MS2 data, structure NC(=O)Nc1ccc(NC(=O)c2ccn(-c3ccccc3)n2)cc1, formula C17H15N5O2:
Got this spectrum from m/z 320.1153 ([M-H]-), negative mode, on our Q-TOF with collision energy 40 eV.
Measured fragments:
<pre>
92.051, 46 [C6H6N-]
116.050, 7
143.061, 100 [C9H7N2-]
</pre>
Ion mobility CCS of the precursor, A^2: 187.5
